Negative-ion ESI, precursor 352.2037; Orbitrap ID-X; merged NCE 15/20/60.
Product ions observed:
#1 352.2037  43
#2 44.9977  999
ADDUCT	[M+HCOO]-
CANDIDATE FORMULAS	C17H26FN3O (-1.6 ppm), C20H25N3 (+2.1 ppm), C10H23F2N9 (+3.4 ppm), C19H30ClN (-3.8 ppm), C12H29N5O2S (+4.2 ppm)
FORMULA	C17H26FN3O
PRECURSOR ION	C18H27FN3O3-
SMILES	C(NC(=O)NC1CC(C)(C)NC(C)(C)C1)c1cccc(F)c1
